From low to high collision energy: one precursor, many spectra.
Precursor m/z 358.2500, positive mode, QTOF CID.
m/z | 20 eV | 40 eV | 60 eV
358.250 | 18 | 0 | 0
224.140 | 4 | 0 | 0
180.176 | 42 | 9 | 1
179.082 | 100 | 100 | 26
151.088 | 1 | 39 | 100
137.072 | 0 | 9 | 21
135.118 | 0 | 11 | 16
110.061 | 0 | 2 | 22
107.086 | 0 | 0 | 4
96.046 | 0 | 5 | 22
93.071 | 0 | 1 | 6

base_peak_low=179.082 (C9H11N2O2+); base_peak_high=151.088 (C8H11N2O+)
Which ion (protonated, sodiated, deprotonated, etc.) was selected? [M+H]+
Exercise: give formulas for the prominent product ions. 180.176 C12H22N+, 179.082 C9H11N2O2+, 151.088 C8H11N2O+, 137.072 C7H9N2O+, 135.118 C10H15+, 110.061 C6H8NO+, 96.046 C5H6NO+
Give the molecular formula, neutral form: C21H31N3O2
Identify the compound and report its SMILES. CCN(C(=O)CCc1c(C)nc(C)[nH]c1=O)C1C2CC3CC(C2)CC1C3
